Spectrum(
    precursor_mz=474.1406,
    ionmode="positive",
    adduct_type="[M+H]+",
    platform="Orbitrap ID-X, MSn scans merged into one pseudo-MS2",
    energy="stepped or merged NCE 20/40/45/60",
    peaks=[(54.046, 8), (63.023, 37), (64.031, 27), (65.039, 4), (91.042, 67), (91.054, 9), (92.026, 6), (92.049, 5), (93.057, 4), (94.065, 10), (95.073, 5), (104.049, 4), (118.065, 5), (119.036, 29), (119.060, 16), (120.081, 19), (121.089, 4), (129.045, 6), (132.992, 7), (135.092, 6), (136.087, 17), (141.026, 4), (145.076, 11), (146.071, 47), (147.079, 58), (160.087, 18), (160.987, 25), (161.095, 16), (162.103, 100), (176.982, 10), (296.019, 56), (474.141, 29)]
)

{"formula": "C22H21F2N5O3S", "smiles": "c1(NS(=O)(=O)c2ccc(F)c(F)c2)cccc(C(=O)N2CCCC(c3ccnc(N)n3)C2)c1"}
